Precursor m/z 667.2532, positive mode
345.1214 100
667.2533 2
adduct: [2M+Na]+
neutral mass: 322.1317
formula: C19H18N2O3
instrument: Bruker timsTOF Pro 2
collision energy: 20 eV
ccs: 252.5
